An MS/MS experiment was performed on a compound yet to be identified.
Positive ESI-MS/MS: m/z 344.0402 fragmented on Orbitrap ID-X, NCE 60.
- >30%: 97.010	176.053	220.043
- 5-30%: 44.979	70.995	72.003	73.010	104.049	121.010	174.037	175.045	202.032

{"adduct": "[M+H]+", "neutral_mass": "343.0337", "precursor_ion": "C17H14NO3S2+", "formula": "C17H13NO3S2", "rdbe": "12", "groups": "ester; ketone; benzene ring; thiophene; thiazole", "smiles": "Cc1nc(-c2ccccc2)sc1C(=O)OCC(=O)c1cccs1"}
